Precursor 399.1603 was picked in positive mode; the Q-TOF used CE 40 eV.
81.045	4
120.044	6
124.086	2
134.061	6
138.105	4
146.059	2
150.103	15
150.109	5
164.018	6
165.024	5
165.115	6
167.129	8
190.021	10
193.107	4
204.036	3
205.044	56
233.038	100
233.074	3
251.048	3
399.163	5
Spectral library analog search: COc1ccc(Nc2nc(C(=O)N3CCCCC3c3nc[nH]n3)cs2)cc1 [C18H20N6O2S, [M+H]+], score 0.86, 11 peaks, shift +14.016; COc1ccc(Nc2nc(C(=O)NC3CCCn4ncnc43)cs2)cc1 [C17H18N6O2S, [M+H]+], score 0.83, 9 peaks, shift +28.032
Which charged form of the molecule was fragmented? [M+H]+
Formula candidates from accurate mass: C13H21F3N6O5 (+1.2 ppm), C19H22N6O2S (+1.3 ppm), C24H19FN4O (-3.2 ppm); 138 CHNOPSFCl formulas within 10 ppm
Elemental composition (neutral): C19H22N6O2S
Major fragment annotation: 205.044 C10H9N2OS+, 167.129 C8H15N4+, 165.115 C8H13N4+, 150.103 C8H12N3+, 120.044 C7H6NO+
From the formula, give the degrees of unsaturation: 12
Compound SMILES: COc1ccc(Nc2nc(C(=O)N3CCCC(c4nncn4C)C3)cs2)cc1
Name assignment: N-(4-methoxyphenyl)-4-[3-(4-methyl-4H-1,2,4-triazol-3-yl)piperidine-1-carbonyl]-1,3-thiazol-2-amine
